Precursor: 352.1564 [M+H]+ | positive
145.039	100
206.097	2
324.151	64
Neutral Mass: 351.1495
Formula: C19H18FN5O
Groups: amide; benzene ring; pyrrolidine; aryl fluoride
Smiles: O=C(c1cccc(-n2cnnn2)c1)N1CCCC1Cc1ccc(F)cc1
Instrument: Orbitrap ID-X
Collision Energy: NCE 15
